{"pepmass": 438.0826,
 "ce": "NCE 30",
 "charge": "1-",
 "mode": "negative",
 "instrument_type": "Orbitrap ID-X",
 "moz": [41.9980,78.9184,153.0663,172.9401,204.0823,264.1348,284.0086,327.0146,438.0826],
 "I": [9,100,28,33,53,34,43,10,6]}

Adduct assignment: [M-H]-
What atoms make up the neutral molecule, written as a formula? C19H23BrFN3O3
Interpreted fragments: 327.0146 C13H13BrFN2O2-, 264.1348 C13H18N3O3-, 172.9401 C6H3BrF-, 153.0663 C7H9N2O2-, 78.9184 Br-, 41.9980 CNO-
What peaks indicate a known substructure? 78.9184 = bromide, 41.9980 = cyanate
From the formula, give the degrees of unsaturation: 9
Functional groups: amide; lactam; benzene ring; piperidine; aryl fluoride; aryl bromide
Give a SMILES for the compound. CC1CCNC(=O)C1NC(=O)C1CCCCN1C(=O)c1ccc(Br)c(F)c1
